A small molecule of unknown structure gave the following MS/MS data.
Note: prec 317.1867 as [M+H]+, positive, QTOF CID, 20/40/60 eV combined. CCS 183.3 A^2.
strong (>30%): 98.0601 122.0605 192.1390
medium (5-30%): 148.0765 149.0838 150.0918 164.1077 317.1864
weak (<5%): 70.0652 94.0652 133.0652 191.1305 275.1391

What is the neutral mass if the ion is [M+H]+? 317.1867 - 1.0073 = 316.1794 Da.
Q: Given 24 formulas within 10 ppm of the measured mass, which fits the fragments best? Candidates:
C18H24N2O3 +2.3 ppm, 100%
C12H25N6O2P +5.6 ppm, 100%
C11H21FN8O2 +7.2 ppm, 100%
C13H22F2N6O -9.1 ppm, 99%
Result: C18H24N2O3 (+2.3 ppm, RDBE 8). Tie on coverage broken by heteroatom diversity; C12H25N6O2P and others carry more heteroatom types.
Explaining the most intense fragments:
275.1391 C15H19N2O3+, loss of propene (C3H6)
192.1390 C12H18NO+, loss of C6H7NO2
164.1077 C10H14NO+, loss of C8H11NO2
150.0918 C9H12NO+, loss of C9H13NO2
149.0838 C9H11NO+, loss of C9H14NO2
148.0765 C9H10NO+, loss of C9H15NO2
122.0605 C7H8NO+, loss of C11H17NO2
98.0601 C5H8NO+, loss of C13H17NO2
70.0652 C4H8N+, loss of C14H17NO3
Here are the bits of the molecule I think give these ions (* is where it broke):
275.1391 *Oc1ccc2c(c1)CCCN2C(=O)C1CCCC(=O)N1
192.1390 *N1CCCc2cc(OC(C)C)ccc21
150.0918 *Oc1ccc2c(c1)CCCN2*
149.0838 *Oc1ccc2c(c1)CCCN2*
Solution: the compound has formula C18H24N2O3 and SMILES CC(C)Oc1ccc2c(c1)CCCN2C(=O)C1CCCC(=O)N1.
Can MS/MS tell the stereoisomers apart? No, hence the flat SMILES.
